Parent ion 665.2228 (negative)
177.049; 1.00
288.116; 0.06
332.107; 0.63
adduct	[2M-H]-
neutral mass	333.1147
formula	C16H19N3O3S
smiles	c12nc(C)nc(C)c1c(C)c(C(=O)N1CCC(C(=O)O)CC1)s2
instrument	Bruker timsTOF Pro 2
collision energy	60 eV
ccs	252.7
